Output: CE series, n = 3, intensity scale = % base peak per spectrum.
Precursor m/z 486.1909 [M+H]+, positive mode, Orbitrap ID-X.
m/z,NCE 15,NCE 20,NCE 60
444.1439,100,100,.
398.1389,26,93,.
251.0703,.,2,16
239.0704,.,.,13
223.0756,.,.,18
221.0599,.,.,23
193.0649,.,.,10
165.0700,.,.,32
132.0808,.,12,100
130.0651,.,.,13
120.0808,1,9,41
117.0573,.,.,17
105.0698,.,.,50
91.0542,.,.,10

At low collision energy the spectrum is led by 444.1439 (C26H22NO6+); at high energy, 132.0808 (C9H10N+) takes over.
Question: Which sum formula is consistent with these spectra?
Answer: C29H27NO6
Question: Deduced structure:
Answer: CC(C)OC(=O)C(Cc1ccccc1)NC(=O)COc1ccc2c(-c3ccccc3)cc(=O)oc2c1
Question: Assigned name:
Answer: EiM07-30168
